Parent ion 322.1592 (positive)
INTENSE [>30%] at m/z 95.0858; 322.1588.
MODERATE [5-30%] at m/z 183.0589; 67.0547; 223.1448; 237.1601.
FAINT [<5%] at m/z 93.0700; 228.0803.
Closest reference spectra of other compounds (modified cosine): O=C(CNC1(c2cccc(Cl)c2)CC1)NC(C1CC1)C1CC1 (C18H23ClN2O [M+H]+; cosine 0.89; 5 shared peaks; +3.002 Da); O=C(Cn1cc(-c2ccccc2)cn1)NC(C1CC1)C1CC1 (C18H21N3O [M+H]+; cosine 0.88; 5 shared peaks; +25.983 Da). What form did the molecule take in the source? [M+H]+. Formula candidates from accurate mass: C16H23N3O2S (+2.6 ppm), C18H21F2NO2 (-6.6 ppm), C11H23F4N3OS (+6.6 ppm), C11H21F2N7S (-8.7 ppm), C13H24F5NS (-9.5 ppm); 33 CHNOPSFCl formulas within 10 ppm. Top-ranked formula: C16H23N3O2S. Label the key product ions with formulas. 183.0589 C8H11N2OS+; 95.0858 C7H11+; 67.0547 C5H7+. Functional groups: amide, tertiary amine, morpholine, thiazole. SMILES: O=C(CN1CCOC(c2nccs2)C1)NC(C1CC1)C1CC1. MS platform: Bruker timsTOF Pro 2. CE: 20 eV. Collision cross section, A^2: 177.7.
